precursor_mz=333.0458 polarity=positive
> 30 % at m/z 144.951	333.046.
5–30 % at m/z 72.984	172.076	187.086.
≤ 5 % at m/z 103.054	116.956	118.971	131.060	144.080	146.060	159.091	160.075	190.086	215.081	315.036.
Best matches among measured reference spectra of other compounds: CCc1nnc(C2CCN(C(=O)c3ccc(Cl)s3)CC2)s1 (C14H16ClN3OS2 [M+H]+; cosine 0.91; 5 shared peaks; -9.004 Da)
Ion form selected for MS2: [M+H]+
Molecular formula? C16H13ClN2O2S
What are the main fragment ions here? 187.086 C11H11N2O+; 172.076 C11H10NO+; 144.951 C5H2ClOS+; 116.956 C4H2ClS+
Which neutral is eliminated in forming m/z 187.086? C5H3ClOS
Substructures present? amide, benzene ring, thiophene, aryl chloride
Inferred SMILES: Cc1coc(-c2cc(NC(=O)c3ccc(Cl)s3)ccc2C)n1
MS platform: Orbitrap ID-X
Energy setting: stepped or merged NCE 20/45/60
